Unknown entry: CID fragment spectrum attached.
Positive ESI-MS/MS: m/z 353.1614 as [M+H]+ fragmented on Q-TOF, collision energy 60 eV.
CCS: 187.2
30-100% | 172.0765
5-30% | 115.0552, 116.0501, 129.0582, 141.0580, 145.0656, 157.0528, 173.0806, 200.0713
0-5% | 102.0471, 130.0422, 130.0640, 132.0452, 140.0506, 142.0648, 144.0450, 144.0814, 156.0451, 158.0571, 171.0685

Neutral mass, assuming [M+H]+: 353.1614 - 1.0073 = 352.1541 Da.
Considering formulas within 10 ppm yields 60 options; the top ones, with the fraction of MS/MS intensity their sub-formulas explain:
C12H20N10OS -0.3 ppm, 93%
C16H21FN4O4 -1.6 ppm, 100%
C19H20N4O3 +1.7 ppm, 99%
C13H21N8O2P +4.6 ppm, 96%
C12H17FN10O2 +6.0 ppm, 98%
Equal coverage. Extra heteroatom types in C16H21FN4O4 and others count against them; C19H20N4O3 stands (+1.7 ppm, RDBE 12).
Assigned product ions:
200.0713 C12H10NO2+, loss of C7H11N3O
172.0765 C11H10NO+, loss of C8H11N3O2
156.0451 C10H6NO+, loss of C9H15N3O2
141.0580 C10H7N+, loss of C9H14N3O3
140.0506 C10H6N+, loss of C9H15N3O3
130.0422 C7H4N3+, loss of C12H17NO3
129.0582 C9H7N+, loss of C10H14N3O3
Cleaved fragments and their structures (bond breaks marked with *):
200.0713 *C(=O)c1cc2ccc(OC)cc2nc1C
172.0765 *c1cc2ccc(OC)cc2nc1C
141.0580 *c1ccc2cc(*)c(C)nc2c1
140.0506 *c1ccc2cc(*)c(C)nc2c1
Verdict: N-[(1S,2R,3R)-3-hydroxy-2-(1H-pyrazol-1-yl)cyclobutyl]-7-methoxy-2-methylquinoline-3-carboxamide, formula C19H20N4O3, SMILES COc1ccc2cc(C(=O)NC3CC(O)C3n3cccn3)c(C)nc2c1.
Closely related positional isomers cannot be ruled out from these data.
